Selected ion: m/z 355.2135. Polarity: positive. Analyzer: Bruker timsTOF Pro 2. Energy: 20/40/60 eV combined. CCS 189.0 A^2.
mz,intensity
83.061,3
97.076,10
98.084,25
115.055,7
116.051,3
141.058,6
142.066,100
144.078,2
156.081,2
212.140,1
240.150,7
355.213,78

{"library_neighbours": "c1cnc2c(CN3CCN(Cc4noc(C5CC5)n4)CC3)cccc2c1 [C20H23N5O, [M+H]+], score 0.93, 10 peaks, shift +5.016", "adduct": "[M+H]+", "neutral_mass": "354.2056", "candidate_formulas": "C20H26N4O2 (+1.8 ppm), C12H30N6O4S (+3.7 ppm), C13H31N4O5P (+8.5 ppm), C17H27F5N2 (-9.1 ppm), C25H26N2 (-9.5 ppm); 41 CHNOPSFCl formulas within 10 ppm", "formula": "C20H26N4O2", "smiles": "O=C(CN1CCN(Cc2cccc3cccnc23)CC1)N1CCOCC1"}
